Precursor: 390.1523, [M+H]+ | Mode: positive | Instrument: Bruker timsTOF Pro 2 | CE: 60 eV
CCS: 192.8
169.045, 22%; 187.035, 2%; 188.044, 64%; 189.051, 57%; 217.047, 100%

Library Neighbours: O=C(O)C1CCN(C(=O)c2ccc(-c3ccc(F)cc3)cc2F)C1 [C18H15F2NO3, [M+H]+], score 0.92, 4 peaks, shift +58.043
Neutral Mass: 389.1439
Formula: C21H21F2NO4
Fragments: 217.047 C13H7F2O+; 189.051 C12H7F2+; 188.044 C12H6F2+; 169.045 C12H6F+
Smiles: C1COCCC1N(CCC(=O)O)C(=O)c1ccc(-c2ccc(F)cc2)cc1F
